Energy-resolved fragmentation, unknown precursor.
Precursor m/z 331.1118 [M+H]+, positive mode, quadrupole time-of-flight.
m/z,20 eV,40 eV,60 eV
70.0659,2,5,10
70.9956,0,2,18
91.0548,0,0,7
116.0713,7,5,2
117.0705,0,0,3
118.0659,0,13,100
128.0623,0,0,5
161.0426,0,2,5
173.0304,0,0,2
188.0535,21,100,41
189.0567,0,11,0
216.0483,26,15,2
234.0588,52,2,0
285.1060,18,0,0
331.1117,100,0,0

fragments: 285.1060 C16H17N2OS+, 216.0483 C12H10NOS+, 188.0535 C11H10NS+
formula: C17H18N2O3S
smiles: Cc1ccc(-c2nc(CC(=O)N3CCCC3C(=O)O)cs2)cc1
